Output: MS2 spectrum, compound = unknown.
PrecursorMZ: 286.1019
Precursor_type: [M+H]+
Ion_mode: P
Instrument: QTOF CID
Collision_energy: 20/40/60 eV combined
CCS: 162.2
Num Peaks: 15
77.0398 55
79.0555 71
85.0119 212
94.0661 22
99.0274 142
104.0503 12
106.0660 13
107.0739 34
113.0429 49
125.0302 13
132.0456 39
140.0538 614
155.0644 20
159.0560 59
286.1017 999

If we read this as [M+H]+, the neutral should be 286.1019 - 1.0073 = 285.0946 Da.
Elemental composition C15H15N3OS (+3.6 ppm, RDBE 10), picked from 30 formulas within 10 ppm.
What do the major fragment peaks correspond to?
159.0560 C9H7N2O+, loss of C6H9NS
140.0538 C7H10NS+, loss of C8H6N2O
77.0398 C6H5+, loss of C9H11N3OS; phenyl
Final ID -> CC(C)c1csc(Cn2ncc3ccccc3c2=O)n1 | C15H15N3OS
